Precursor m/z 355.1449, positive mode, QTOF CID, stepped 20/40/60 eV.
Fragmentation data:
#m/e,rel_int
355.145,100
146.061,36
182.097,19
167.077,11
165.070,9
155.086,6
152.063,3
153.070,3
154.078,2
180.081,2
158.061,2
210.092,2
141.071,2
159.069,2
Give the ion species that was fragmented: [M+H]+
Proposed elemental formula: C23H18N2O2
Molecular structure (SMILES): c1cc(NC(=O)Cn2ccc(=O)c3ccccc32)ccc1-c1ccccc1
What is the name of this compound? N-{[1,1'-biphenyl]-4-yl}-2-(4-oxo-1,4-dihydroquinolin-1-yl)acetamide
